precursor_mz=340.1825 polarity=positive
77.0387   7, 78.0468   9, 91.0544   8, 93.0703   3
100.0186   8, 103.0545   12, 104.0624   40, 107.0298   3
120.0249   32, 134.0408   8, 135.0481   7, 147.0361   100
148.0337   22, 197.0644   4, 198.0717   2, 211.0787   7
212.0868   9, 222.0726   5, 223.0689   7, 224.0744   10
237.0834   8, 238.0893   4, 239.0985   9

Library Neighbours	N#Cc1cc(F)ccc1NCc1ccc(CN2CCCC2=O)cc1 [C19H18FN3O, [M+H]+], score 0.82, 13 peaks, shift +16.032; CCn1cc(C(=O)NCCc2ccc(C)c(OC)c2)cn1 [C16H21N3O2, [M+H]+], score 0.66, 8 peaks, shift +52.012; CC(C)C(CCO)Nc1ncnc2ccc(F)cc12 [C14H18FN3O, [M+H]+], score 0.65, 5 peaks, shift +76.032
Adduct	[M+H]+
Neutral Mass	339.1747
Formula	C20H22FN3O
Diagnostic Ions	91.0544 = benzyl/tropylium; 77.0387 = phenyl
Rdbe	11
Smiles	N#Cc1cc(F)ccc1NCc1ccc(CN2CCC(O)CC2)cc1
Instrument	Bruker timsTOF Pro 2
Collision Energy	60 eV
Ccs	178.2
